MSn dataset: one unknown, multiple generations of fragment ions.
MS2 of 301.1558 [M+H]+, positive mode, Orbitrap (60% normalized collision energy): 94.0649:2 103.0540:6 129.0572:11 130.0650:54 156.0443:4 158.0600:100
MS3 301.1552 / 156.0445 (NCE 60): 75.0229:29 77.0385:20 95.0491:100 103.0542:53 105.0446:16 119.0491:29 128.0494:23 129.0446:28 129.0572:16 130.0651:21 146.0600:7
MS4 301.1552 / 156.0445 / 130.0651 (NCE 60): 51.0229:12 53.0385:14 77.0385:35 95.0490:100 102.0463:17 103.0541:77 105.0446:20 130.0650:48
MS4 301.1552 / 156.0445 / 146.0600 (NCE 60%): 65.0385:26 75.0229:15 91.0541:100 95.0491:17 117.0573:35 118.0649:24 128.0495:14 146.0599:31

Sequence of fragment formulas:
C17H21N2O3+, minus C7H15NO2 gives C10H6NO+
{"formula": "C17H20N2O3", "smiles": "COCC1(O)CCN(C(=O)c2cccc3cnccc23)CC1"}
